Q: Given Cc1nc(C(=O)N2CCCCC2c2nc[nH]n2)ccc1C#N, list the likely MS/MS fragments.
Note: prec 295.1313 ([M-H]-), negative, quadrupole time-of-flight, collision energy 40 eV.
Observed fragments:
134.0720	100
177.0781	42
118.0405	40
117.0454	29
107.0483	15
149.0830	8
108.0560	6
160.0501	5
132.0561	5
122.0727	5
81.0323	2
120.0550	2
Collision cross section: 173.8
